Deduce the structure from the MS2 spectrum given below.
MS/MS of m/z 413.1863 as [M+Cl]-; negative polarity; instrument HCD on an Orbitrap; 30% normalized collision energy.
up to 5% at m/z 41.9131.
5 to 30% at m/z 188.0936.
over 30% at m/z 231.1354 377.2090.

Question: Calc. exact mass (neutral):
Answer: 378.2168
Question: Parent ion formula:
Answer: C21H26ClN6O-
Question: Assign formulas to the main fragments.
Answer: 377.2090 C21H25N6O-, 231.1354 C11H15N6-, 188.0936 C9H10N5-
Question: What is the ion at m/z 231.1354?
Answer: C11H15N6-
Question: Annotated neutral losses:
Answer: ClH (hydrogen chloride) to 377.2090
Question: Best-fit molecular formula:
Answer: C21H26N6O
Question: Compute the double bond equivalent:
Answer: 12
Question: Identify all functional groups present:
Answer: amide, benzene ring, imidazole, pyrimidine
Question: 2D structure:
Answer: Cc1nc(NCCNC(=O)CCCc2ccccc2)cc(-n2ccnc2C)n1
